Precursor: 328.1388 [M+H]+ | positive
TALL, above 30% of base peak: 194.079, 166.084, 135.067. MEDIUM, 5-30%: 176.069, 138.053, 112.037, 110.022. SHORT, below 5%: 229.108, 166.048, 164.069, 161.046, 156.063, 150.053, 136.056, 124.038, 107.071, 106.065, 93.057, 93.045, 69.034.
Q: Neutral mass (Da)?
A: 327.1307
Q: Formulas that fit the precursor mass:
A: C10H18N9O2P (-1.8 ppm), C14H16F3N5O (+2.5 ppm), C14H19F2N5S (-4.3 ppm), C19H21NO2S (+6.8 ppm), C14H22N3O4P (-10.0 ppm); 40 CHNOPSFCl formulas within 10 ppm
Q: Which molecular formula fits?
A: C14H16F3N5O
Q: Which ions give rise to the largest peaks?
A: 194.079 C8H11F3NO+; 176.069 C8H9F3N+; 166.084 C7H11F3N+; 138.053 C5H7F3N+; 112.037 C3H5F3N+
Q: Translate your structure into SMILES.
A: O=C(Nc1nnc2ccccn12)C1CCN(CC(F)(F)F)CC1
Q: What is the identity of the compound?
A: N-{[1,2,4]triazolo[4,3-a]pyridin-3-yl}-1-(2,2,2-trifluoroethyl)piperidine-4-carboxamide
Q: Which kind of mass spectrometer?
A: Bruker timsTOF Pro 2
Q: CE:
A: 40 eV
Q: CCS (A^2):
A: 170.1
